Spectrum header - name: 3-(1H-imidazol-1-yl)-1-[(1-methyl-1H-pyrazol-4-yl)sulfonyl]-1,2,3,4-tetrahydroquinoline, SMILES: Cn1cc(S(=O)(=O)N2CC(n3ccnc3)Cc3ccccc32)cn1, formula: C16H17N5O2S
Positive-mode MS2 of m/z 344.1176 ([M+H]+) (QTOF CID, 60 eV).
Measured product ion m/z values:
m/z 130.0660 intensidad 999
m/z 169.0767 intensidad 120
m/z 103.0548 intensidad 87
m/z 77.0388 intensidad 63
m/z 129.0125 intensidad 57
m/z 145.0072 intensidad 41
m/z 128.0502 intensidad 35
m/z 81.0456 intensidad 24
